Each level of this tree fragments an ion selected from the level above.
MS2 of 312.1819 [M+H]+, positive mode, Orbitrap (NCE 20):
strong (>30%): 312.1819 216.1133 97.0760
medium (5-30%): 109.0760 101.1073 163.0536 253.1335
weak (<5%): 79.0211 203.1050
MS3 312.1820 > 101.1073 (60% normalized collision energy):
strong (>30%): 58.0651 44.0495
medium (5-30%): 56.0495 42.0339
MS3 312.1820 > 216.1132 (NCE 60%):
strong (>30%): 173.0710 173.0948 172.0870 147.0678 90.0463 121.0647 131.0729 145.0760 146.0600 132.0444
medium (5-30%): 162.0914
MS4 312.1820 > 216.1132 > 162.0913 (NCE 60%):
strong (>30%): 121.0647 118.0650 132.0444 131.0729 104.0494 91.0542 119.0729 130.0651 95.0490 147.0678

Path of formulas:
C17H22N5O+ -(C5H8N2)-> C12H14N3O+ -(C2H2N2)-> C10H12NO+
formula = C17H21N5O
smiles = CCn1ccnc1CNc1ncc(-c2ccc(OC)cc2)n1C
